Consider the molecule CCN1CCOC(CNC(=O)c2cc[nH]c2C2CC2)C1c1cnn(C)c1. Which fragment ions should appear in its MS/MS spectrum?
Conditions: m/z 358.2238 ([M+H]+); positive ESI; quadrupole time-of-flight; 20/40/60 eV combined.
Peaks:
BIG PEAKS [over 30%] at m/z 358.2242, 208.1448, 196.1448, 134.0605, 125.0714, 106.0656.
MID-SIZE PEAKS [5 to 30%] at m/z 126.0918, 72.0814.
CCS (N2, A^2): 190.6
